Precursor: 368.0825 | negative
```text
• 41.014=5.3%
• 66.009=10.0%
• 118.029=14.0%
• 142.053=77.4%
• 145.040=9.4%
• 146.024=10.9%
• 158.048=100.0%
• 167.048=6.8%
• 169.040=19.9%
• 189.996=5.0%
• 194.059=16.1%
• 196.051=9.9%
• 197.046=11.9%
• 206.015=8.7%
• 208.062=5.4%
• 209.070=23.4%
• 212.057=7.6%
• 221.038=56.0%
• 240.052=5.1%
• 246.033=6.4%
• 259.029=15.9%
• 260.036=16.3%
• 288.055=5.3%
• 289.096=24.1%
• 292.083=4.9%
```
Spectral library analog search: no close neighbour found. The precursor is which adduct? [M-H]-. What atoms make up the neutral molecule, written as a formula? C17H15N5O3S. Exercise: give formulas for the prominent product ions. 289.096 C16H11N5O-; 259.029 C11H7N4O2S-; 197.046 C10H5N4O-. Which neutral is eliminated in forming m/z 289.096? CH3O2S. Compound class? Organoheterocyclic compounds > Triazolopyrimidines. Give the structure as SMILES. CS(=O)(=O)c1ccc(-c2cnc(NCc3ccco3)n3cnnc23)cc1. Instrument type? Orbitrap ID-X. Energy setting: NCE 60.
